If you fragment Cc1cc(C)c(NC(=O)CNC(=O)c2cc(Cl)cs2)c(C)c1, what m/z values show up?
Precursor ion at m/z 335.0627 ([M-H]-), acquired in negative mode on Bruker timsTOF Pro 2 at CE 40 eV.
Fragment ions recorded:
[116.9570] 100 C4H2ClS-
[217.0985] 32 C12H13N2O2-
[134.0973] 18 C9H12N-
[160.0770] 10 C10H10NO-
[189.1028] 8 C11H13N2O-
[162.0934] 2 C10H12NO-
[144.0802] 2 C10H10N-
CCS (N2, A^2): 182.1
